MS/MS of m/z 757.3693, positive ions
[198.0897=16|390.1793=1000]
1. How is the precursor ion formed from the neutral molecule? [2M+Na]+
2. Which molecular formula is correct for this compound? C21H25N3O3
3. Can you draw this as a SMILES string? Cc1cccc(-c2ccc(C(=O)NC3C(=O)NCC34CCOCC4)n2C)c1
4. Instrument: Bruker timsTOF Pro 2
5. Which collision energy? 60 eV
6. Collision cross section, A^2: 287.2
